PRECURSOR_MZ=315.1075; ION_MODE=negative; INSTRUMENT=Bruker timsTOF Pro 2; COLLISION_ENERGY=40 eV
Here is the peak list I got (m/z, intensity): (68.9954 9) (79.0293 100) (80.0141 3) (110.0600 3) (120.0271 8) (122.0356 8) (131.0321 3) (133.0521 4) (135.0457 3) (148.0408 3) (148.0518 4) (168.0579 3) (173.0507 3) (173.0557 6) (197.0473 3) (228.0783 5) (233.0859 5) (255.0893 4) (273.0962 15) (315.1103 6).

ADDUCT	[M-H]-
CANDIDATE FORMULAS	C13H15F3N4O2 (+0.2 ppm), C8H21FN6O2S2 (-1.2 ppm), C13H27Cl2O2P (+7.0 ppm), C9H20N2O10 (+9.4 ppm); 53 CHNOPSFCl formulas within 10 ppm
FORMULA	C13H15F3N4O2
FRAGMENTS	273.0962 C11H12F3N4O-, 228.0783 C12H10N3O2-, 148.0518 C7H6N3O-, 133.0521 C6H5N4-, 122.0356 C5H4N3O-, 120.0271 C4H4F2NO-, 79.0293 C4H3N2-, 68.9954 CF3-
SMILES	CC(=O)N1CC(NC(=O)c2cncnc2)CCC1C(F)(F)F
